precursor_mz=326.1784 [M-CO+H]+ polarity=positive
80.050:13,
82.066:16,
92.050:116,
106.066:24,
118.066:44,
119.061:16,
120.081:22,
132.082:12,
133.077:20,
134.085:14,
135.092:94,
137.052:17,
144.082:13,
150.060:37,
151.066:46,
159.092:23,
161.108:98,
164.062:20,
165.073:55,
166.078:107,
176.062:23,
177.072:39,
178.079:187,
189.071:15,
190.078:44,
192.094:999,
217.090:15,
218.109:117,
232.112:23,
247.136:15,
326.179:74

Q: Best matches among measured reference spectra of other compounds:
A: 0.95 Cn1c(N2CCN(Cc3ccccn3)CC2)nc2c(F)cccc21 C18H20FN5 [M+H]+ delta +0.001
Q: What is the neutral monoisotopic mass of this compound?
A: 353.1652
Q: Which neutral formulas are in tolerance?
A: C16H29F2NOS2 (+0.5 ppm), C16H21F2N5O2 (-0.8 ppm), C19H20FN5O (+2.4 ppm), C19H28FNS2 (+3.7 ppm), C15H26ClF2N3O2 (-6.0 ppm); 44 CHNOPSFCl formulas within 10 ppm
Q: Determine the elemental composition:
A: C19H20FN5O
Q: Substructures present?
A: amide; benzene ring; pyridine; imidazole; aryl fluoride
Q: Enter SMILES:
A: Cn1cnc2cc(C(=O)N3CCCN(c4ncccc4F)CC3)ccc21
Q: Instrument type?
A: Bruker timsTOF Pro 2
Q: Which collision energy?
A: 40 eV
Q: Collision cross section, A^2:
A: 170.2
